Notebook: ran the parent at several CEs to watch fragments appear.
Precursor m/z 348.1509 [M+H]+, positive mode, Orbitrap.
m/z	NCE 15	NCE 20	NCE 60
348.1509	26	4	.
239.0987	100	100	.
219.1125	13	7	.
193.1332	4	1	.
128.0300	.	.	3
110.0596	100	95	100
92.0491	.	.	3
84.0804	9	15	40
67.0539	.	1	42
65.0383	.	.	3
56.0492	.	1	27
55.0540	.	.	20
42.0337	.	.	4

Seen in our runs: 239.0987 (C12H13F2N2O+) tops the low-energy scan, 110.0596 (C6H8NO+) tops the high-energy scan.
1. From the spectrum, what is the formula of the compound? C18H19F2N3O2
2. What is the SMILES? Cc1cccc(OC2CCN(C(=O)Nc3c(F)cccc3F)CC2)n1
